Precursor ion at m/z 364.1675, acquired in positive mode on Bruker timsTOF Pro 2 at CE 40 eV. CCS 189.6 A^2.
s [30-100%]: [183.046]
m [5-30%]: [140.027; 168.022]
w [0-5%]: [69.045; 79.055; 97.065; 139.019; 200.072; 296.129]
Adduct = [M+H]+
Candidate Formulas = C18H22FN3O4 (+2.2 ppm), C10H26FN5O6S (+4.0 ppm), C14H18FN9O2 (+9.6 ppm); 66 CHNOPSFCl formulas within 10 ppm
Formula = C18H22FN3O4
Precursor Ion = C18H23FN3O4+
Smiles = COc1ccc(F)c(C(=O)NC2CC(Cn3ccnc3)CC2O)c1OC
